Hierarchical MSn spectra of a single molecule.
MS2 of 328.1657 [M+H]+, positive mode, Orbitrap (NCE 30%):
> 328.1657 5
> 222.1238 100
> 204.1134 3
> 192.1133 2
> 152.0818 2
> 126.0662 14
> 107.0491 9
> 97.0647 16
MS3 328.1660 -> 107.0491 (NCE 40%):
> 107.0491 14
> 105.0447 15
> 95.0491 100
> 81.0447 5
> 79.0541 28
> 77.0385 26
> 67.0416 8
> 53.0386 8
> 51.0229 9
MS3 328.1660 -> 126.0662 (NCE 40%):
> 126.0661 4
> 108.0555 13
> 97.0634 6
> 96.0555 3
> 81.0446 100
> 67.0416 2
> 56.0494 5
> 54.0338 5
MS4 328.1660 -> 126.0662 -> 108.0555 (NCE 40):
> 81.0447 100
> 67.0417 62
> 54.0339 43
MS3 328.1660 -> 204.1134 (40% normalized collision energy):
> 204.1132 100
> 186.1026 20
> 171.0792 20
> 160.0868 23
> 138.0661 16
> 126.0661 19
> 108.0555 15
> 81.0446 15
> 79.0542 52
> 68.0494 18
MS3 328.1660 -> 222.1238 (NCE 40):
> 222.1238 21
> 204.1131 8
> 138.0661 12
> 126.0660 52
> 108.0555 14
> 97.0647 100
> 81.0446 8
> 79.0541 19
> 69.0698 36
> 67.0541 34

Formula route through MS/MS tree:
C18H22N3O3+ -(C11H15N3O2)-> C7H7O+
C18H22N3O3+ -(C13H14O2)-> C5H8N3O+ -(H2O)-> C5H6N3+
C18H22N3O3+ -(C7H8O2)-> C11H14N3O+
C18H22N3O3+ -(C7H6O)-> C11H16N3O2+
Question: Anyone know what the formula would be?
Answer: C18H21N3O3
Question: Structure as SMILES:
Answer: OCc1ccnc(N2Cc3ccccc3OC3(CCOCC3)C2)n1
Question: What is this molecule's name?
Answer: (2-{4,5-dihydro-3H-spiro[1,4-benzoxazepine-2,4'-oxan]-4-yl}pyrimidin-4-yl)methanol
